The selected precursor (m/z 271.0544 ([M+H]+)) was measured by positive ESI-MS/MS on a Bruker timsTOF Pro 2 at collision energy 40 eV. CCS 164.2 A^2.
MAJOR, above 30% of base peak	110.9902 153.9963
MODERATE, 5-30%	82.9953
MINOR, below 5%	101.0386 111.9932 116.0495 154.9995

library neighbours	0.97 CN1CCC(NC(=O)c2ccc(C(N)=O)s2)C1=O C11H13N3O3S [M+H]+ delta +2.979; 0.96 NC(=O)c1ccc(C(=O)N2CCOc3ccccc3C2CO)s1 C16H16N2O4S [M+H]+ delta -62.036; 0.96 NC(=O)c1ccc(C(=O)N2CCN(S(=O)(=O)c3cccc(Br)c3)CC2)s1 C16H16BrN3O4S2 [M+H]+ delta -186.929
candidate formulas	C14H10N2O2S (+3.1 ppm), C12H12FO4P (+5.2 ppm), C11H8F2N2O4 (+7.1 ppm); 39 CHNOPSFCl formulas within 10 ppm
formula	C14H10N2O2S
groups	amide; benzene ring; thiophene; alkyne
smiles	C#Cc1cccc(NC(=O)c2ccc(C(N)=O)s2)c1
